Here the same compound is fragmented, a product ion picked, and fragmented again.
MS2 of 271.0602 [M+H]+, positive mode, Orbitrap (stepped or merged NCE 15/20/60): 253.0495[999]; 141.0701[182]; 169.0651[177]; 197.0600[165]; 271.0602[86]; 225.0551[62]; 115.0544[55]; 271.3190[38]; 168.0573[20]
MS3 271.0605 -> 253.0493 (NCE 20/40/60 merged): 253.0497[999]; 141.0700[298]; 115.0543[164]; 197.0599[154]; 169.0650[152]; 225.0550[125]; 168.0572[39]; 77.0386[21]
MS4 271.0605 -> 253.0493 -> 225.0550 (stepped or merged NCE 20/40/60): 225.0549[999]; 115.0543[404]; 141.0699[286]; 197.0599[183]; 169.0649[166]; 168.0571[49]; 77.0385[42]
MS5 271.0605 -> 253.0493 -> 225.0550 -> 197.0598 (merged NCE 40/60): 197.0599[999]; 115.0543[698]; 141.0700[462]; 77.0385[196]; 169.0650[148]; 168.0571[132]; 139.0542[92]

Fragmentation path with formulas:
C15H11O5+ -(H2O)-> C15H9O4+ -(CO)-> C14H9O3+ -(CO)-> C13H9O2+
1. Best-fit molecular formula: C15H10O5
2. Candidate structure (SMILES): Cc1cc(O)c2c(=O)c3c(O)cccc3c(=O)oc2c1
3. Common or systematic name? Alternaphenol B
